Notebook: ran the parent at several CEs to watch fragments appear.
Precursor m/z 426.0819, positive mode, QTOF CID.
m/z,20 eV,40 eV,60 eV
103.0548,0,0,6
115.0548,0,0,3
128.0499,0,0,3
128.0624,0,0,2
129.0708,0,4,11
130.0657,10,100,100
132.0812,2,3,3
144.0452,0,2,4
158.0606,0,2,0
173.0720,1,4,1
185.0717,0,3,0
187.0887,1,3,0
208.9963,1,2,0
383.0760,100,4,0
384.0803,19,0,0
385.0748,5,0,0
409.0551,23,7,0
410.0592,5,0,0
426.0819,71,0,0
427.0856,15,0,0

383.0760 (C20H20BrN2O+) rules the low-energy spectrum, and 130.0657 (C9H8N+) rules the high-energy one.
Ion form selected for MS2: [M+H]+. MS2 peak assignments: 409.0551 C21H18BrN2O2+; 383.0760 C20H20BrN2O+; 130.0657 C9H8N+; 129.0708 C10H9+. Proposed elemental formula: C21H20BrN3O2. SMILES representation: NC(=O)c1cn(CC(=O)N2CCCC2c2cccc(Br)c2)c2ccccc12.
